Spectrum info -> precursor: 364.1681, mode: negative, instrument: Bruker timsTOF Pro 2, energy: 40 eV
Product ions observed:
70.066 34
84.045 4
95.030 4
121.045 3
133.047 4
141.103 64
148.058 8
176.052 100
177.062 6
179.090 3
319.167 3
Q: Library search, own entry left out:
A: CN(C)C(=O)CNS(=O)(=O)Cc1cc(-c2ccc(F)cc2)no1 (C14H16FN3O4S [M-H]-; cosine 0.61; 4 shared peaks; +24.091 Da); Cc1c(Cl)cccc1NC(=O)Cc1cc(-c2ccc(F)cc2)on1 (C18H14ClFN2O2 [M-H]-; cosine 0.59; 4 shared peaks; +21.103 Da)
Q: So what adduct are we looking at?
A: [M+HCOO]-
Q: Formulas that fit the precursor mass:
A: C17H22FN3O2 (+0.9 ppm), C20H21N3O (+4.5 ppm), C10H19F2N9O (+5.7 ppm), C14H26FN3O2S (-9.6 ppm); 22 CHNOPSFCl formulas within 10 ppm
Q: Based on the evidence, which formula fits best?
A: C17H22FN3O2
Q: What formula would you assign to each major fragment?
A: 176.052 C10H7FNO-; 148.058 C9H7FN-; 141.103 C7H13N2O-; 133.047 C9H6F-; 95.030 C6H4F-; 84.045 C4H6NO-; 70.066 C4H8N-
Q: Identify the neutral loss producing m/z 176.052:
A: C8H16N2O3
Q: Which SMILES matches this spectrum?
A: CC(=O)N1CCCN(C(=O)NC2CC2c2cccc(F)c2)CC1
Q: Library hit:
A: 4-acetyl-N-[2-(3-fluorophenyl)cyclopropyl]-1,4-diazepane-1-carboxamide
